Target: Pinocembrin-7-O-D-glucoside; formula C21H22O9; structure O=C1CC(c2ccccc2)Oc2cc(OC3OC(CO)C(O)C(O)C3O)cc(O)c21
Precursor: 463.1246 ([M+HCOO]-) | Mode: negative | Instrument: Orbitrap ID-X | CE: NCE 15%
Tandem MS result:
44.9977  3 CHO2-
255.0652  100 C15H11O4-
297.0757  4 C17H13O5-
417.1184  44 C21H21O9-
